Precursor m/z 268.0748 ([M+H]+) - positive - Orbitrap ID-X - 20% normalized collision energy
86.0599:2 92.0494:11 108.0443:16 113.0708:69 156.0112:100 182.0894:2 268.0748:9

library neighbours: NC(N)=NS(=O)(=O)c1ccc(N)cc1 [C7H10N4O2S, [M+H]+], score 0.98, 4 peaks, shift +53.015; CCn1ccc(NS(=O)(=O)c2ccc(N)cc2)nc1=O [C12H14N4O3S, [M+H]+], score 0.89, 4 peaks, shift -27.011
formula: C11H13N3O3S
fragments: 156.0112 C6H6NO2S+; 113.0708 C5H9N2O+; 92.0494 C6H6N+
rdbe: 7
class: Benzenesulfonamides
name: sulfisoxazole
smiles: Cc1noc(NS(=O)(=O)c2ccc(N)cc2)c1C
